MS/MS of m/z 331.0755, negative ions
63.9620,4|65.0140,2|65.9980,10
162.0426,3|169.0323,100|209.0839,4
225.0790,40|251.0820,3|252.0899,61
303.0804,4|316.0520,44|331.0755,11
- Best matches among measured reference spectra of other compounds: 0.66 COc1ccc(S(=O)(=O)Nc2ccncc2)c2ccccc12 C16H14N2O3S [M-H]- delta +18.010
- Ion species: [M-H]-
- Possible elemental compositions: C16H16N2O4S (-0.9 ppm), C13H20ClF3O2S (+0.9 ppm), C9H10F6N6O (+2.3 ppm), C24H12O2 (-2.9 ppm), C13H17FN2O5S (-4.3 ppm); 46 CHNOPSFCl formulas within 5 ppm
- Give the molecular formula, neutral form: C16H16N2O4S
- Can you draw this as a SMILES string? CCc1ccc(S(=O)(=O)Nc2ccc3c(c2)oc(=O)n3C)cc1
- Which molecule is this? 4-ETHYL-N-(3-METHYL-2-OXO-2,3-DIHYDRO-1,3-BENZOXAZOL-6-YL)BENZENE-1-SULFONAMIDE
- Which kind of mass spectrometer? Orbitrap ID-X
- Energy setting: NCE 45
